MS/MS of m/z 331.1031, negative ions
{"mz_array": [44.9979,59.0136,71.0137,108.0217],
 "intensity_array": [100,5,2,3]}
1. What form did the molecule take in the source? [M+HCOO]-
2. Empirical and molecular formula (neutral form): C13H18O7
3. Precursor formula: C14H19O9-
4. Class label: Organic oxygen compounds / Organooxygen compounds
5. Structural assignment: C(O)C1OC(Oc2ccc(OC)cc2)C(O)C(O)C1O
6. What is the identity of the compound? Methylarbutin
7. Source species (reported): Arctostaphylos uva-ursi
8. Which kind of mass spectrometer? Orbitrap ID-X
9. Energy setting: NCE 60%
